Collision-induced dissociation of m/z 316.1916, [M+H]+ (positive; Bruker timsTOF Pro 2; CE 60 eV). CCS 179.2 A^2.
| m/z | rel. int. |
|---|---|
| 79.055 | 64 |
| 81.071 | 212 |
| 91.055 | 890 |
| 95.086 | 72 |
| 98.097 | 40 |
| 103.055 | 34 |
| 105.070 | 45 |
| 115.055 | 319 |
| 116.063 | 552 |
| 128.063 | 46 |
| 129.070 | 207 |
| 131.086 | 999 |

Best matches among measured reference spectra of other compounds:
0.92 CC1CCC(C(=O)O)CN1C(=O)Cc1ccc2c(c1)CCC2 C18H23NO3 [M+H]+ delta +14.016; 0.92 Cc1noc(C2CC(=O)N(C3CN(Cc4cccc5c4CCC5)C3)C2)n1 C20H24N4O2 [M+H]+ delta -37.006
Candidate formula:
C19H25NO3
Annotated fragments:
131.086 C10H11+, 129.070 C10H9+, 116.063 C9H8+, 115.055 C9H7+, 95.086 C7H11+, 91.055 C7H7+, 81.071 C6H9+, 79.055 C6H7+
Inferred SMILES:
Cc1ccc2c(c1)C(NC(=O)CC1CCC(C(=O)O)CC1)CC2
